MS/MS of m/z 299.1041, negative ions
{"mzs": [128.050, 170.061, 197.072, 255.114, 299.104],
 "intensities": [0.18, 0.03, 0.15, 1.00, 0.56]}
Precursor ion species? [M-H]-. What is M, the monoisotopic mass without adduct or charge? 300.1110. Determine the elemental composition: C16H16N2O4. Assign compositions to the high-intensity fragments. 255.114 C15H15N2O2-, 197.072 C12H9N2O-, 128.050 C9H6N-. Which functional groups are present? carboxylic acid, amide, benzene ring, pyridine, morpholine. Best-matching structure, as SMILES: O=C(O)CC1COCCN1C(=O)c1ccc2ncccc2c1. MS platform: Bruker timsTOF Pro 2. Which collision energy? 20/40/60 eV combined. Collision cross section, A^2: 170.4.
